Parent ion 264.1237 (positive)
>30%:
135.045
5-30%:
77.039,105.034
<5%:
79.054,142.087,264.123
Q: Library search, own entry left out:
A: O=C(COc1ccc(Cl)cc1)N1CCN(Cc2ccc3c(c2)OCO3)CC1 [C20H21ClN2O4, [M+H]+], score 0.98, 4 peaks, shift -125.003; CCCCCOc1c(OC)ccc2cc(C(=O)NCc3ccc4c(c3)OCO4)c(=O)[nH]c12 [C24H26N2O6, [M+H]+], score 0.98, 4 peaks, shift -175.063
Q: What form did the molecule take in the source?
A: [M+H]+
Q: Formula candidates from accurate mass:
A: C14H17NO4 (+2.5 ppm), C9H18ClN5O2 (+5.8 ppm), C12H14FN5O (-6.9 ppm), C9H17F4NO3 (+7.5 ppm); 15 CHNOPSFCl formulas within 10 ppm
Q: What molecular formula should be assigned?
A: C14H17NO4
Q: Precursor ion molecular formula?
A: C14H18NO4+
Q: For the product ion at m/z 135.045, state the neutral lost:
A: C6H11NO2
Q: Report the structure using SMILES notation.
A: CN(Cc1ccc2c(c1)OCO2)C(=O)C1CCCO1
Q: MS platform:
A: Bruker timsTOF Pro 2
Q: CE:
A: stepped 20/40/60 eV
Q: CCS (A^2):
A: 157.6
